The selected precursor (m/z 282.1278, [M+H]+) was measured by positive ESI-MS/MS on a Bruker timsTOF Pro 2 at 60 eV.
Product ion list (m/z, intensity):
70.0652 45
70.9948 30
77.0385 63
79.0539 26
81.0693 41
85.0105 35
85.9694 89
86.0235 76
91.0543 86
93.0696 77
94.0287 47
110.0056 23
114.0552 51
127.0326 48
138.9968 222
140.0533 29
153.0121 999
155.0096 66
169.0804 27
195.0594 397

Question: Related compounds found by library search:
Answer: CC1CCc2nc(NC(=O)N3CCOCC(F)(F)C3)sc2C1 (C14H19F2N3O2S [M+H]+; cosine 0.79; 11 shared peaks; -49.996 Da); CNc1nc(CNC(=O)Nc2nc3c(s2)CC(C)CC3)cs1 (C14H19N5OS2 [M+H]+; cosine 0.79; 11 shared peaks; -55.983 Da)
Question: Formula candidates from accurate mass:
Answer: C13H19N3O2S (+2.6 ppm), C18H16FNO (-3.8 ppm), C11H21FNO4P (+4.6 ppm), C10H17F2N3O4 (+6.4 ppm); 20 CHNOPSFCl formulas within 10 ppm
Question: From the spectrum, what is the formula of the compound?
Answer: C13H19N3O2S
Question: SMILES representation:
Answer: C1CC(C)Cc2sc(NC(=O)N3CCC(O)C3)nc21
